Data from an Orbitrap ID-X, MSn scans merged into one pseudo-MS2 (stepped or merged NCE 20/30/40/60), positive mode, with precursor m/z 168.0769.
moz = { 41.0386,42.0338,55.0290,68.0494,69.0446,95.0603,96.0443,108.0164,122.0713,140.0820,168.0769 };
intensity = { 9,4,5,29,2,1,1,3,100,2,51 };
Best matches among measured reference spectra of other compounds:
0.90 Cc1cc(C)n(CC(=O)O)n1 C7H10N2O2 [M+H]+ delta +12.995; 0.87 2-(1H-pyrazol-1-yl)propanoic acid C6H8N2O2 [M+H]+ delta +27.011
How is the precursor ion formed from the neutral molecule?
[M+H]+
Give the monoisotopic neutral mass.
167.0695
Formula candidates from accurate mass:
C7H9N3O2 (+0.9 ppm)
What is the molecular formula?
C7H9N3O2
Which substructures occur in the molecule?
carboxylic acid
Structural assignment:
O=C(O)C1CCCn2ncnc21
